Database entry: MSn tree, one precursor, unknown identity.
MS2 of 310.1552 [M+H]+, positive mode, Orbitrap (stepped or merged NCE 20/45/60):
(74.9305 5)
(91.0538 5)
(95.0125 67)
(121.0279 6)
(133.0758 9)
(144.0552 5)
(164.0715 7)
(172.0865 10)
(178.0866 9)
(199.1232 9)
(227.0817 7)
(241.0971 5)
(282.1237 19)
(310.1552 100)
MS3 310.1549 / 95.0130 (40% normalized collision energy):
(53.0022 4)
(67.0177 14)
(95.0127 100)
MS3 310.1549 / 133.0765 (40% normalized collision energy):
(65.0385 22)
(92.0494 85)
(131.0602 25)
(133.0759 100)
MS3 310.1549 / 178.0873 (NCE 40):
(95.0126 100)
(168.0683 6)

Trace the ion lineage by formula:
C18H20N3O2+, minus C10H11NO2 gives C8H9N2+
1. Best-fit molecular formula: C18H19N3O2
2. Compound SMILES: O(CC)c1ccc(C=Nc2nc3ccccc3n2CC)c(O)c1
